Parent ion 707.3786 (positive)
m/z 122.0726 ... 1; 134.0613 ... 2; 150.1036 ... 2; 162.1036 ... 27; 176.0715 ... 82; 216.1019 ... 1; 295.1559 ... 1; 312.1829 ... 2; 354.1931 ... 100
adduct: [2M+H]+
neutral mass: 353.1852
formula: C19H23N5O2
fragments: 354.1931 C19H24N5O2+, 176.0715 C10H10NO2+, 162.1036 C9H12N3+
smiles: CC(=O)NCc1ccc(C(=O)NCc2nnc(C3CC3)n2C2CC2)cc1
instrument: Bruker timsTOF Pro 2
collision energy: 60 eV
ccs: 257.0
